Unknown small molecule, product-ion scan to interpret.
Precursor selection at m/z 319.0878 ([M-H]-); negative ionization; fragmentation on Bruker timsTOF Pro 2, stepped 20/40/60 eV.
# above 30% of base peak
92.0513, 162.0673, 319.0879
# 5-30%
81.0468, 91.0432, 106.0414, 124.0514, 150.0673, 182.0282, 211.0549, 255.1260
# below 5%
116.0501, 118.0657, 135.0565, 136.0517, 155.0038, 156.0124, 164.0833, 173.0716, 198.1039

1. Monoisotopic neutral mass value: 320.0943
2. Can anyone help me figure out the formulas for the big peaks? 211.0549 C9H11N2O2S-, 182.0282 C8H8NO2S-, 162.0673 C8H8N3O-, 150.0673 C7H8N3O-, 124.0514 C5H6N3O-, 106.0414 C5H4N3-, 92.0513 C6H6N-, 81.0468 C4H5N2-
3. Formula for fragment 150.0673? C7H8N3O-
4. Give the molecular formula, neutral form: C14H16N4O3S
5. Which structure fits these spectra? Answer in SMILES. Cc1cc(C(=O)N2CC(S(=O)(=O)Nc3ccccc3)C2)[nH]n1
6. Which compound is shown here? 1-(3-methyl-1H-pyrazole-5-carbonyl)-N-phenylazetidine-3-sulfonamide
